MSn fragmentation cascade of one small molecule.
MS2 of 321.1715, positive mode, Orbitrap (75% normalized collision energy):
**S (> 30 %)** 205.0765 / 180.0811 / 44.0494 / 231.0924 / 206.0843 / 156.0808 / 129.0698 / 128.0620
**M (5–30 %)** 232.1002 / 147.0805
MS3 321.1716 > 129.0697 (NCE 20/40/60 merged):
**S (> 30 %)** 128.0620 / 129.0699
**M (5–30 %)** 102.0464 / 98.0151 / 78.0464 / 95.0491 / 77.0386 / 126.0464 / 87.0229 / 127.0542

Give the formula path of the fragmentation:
C19H21N4O+ -(C9H12N4O)-> C10H9+
Q: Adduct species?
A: [M+H]+
Q: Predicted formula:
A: C19H20N4O
Q: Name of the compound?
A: Niraparib
Q: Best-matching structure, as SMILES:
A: NC(=O)c1cccc2cn(-c3ccc(C4CCCNC4)cc3)nc12
